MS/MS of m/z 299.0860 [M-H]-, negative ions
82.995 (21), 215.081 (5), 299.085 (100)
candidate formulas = C16H16N2O2S (+0.1 ppm), C13H20ClF3S (+2.1 ppm), C9H19ClFN4O2P (+4.9 ppm); 23 CHNOPSFCl formulas within 5 ppm
formula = C16H16N2O2S
groups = amide; lactam; benzene ring; thiophene
smiles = Cc1cc(NC(=O)c2ccsc2)ccc1N1CCCC1=O
instrument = Orbitrap ID-X
collision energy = NCE 20%
